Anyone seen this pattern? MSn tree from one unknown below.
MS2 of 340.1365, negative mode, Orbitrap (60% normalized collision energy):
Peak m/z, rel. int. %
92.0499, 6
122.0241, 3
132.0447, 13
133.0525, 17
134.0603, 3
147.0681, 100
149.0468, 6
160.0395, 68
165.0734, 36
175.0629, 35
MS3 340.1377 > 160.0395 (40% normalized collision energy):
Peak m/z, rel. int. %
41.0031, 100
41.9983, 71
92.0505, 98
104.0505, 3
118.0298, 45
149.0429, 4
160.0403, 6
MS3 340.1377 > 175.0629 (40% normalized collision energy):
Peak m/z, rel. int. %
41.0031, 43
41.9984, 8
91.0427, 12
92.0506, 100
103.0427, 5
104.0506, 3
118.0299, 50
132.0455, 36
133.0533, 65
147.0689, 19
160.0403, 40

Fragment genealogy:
C20H22NO2S- -(C11H16S)-> C9H6NO2-
C20H22NO2S- -(C10H13S)-> C10H9NO2-
Adduct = [M-H]-
Formula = C20H23NO2S
Smiles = CC(=O)Nc1ccc(C(=O)CSc2ccc(C(C)(C)C)cc2)cc1
